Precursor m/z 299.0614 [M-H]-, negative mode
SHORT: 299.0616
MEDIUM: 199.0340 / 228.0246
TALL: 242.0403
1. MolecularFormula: C14H12N4O2S
2. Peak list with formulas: 242.0403 C12H8N3OS-, 228.0246 C11H6N3OS-
3. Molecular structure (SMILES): CNC(=O)Cn1cnc2c(-c3ccccc3)nsc2c1=O
4. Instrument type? Bruker timsTOF Pro 2
5. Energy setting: 20 eV
6. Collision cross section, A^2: 164.5
